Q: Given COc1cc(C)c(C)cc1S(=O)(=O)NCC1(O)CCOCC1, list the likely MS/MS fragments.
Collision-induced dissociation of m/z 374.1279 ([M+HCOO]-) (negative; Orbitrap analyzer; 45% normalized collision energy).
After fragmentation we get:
214.0536 100 C9H12NO3S-
328.1217 35 C15H22NO5S-
199.0427 8 C9H11O3S-
239.0583 5
122.0243 3
169.0322 2 C8H9O2S-
